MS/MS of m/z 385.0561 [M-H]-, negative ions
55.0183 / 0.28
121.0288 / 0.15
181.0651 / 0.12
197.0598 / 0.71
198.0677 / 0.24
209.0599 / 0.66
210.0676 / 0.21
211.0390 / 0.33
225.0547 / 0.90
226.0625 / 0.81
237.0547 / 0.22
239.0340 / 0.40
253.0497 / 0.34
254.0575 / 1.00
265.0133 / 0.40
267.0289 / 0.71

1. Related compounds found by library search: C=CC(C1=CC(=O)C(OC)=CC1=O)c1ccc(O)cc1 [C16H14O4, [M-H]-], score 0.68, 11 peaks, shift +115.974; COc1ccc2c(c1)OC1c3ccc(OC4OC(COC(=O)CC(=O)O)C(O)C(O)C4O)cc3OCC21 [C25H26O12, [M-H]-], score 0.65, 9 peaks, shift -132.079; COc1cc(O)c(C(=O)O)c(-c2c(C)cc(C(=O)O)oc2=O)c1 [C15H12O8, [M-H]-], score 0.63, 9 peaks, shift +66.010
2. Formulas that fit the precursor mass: C19H14O9 (-1.1 ppm), C14H15ClN4O7 (+1.2 ppm), C24H10N4S (+2.0 ppm), C16H20ClN2O3PS (+3.4 ppm), C9H14F3N8O2PS (-4.2 ppm); 107 CHNOPSFCl formulas within 5 ppm
3. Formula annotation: C19H14O9
4. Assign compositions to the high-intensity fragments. 267.0289 C15H7O5-; 254.0575 C15H10O4-; 253.0497 C15H9O4-; 237.0547 C15H9O3-; 121.0288 C7H5O2-
5. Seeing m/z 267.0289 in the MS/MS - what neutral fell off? C4H6O4
6. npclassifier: Polyketides > Aromatic polyketides
7. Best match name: Stictic acid
8. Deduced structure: COc1cc(C)c2c(c1C=O)Oc1c(c(C)c(O)c3c1C(O)OC3=O)OC2=O
9. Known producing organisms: Lobaria pulmonaria, Stereocaulon alpinum, Ramalina siliquosa, Lobaria scrobiculata and 12 more
10. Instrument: Orbitrap ID-X
11. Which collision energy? 60% (normalized)
